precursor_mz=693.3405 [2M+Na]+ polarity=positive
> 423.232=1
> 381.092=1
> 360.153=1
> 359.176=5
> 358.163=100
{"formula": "C19H21N5O", "instrument": "Bruker timsTOF Pro 2", "collision_energy": "20/40/60 eV combined", "ccs": "259.9"}
